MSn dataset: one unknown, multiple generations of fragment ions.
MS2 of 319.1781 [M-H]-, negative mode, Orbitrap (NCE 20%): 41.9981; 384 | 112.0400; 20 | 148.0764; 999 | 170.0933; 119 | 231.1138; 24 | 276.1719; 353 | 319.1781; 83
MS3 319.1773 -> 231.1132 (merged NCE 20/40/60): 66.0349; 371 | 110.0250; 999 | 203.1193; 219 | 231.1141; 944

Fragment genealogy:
C16H23N4O3- -(C3H8N2O)-> C13H15N2O2-
Q: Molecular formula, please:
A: C16H24N4O3
Q: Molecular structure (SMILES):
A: CC(NC(=O)CNC(C)(C(N)=O)c1ccccc1)C(=O)N(C)C
